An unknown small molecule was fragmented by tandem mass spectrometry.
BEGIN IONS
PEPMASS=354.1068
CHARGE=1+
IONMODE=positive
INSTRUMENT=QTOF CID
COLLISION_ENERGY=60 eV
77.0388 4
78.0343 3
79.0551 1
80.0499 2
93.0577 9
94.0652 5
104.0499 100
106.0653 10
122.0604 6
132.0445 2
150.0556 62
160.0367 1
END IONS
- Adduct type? [M+H]+
- Composition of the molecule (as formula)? C16H14F3N3O3
- Notes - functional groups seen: carboxylic acid, amide, pyridine, trifluoromethyl
- Proposed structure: Cc1nc(C(F)(F)F)ccc1C(=O)NC(Cc1ccncc1)C(=O)O
